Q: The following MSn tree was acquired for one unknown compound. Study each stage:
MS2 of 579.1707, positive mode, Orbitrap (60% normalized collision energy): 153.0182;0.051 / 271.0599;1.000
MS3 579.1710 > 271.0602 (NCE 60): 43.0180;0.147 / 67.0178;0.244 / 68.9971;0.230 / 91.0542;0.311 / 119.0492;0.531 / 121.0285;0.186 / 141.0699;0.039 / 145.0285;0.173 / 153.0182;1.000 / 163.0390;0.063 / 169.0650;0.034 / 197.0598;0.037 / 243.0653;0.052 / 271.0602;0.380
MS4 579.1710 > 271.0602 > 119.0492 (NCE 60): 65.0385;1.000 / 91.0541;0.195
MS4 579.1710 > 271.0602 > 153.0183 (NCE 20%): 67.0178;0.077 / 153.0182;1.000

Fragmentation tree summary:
C27H31O14+ -(C12H20O9)-> C15H11O5+ -(C7H4O4)-> C8H7O+
Adduct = [M+H]+
Formula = C27H30O14
Class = Flavonoid glycosides
Smiles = CC1OC(Oc2ccc(-c3cc(=O)c4c(O)cc(OC5OC(CO)C(O)C(O)C5O)cc4o3)cc2)C(O)C(O)C1O
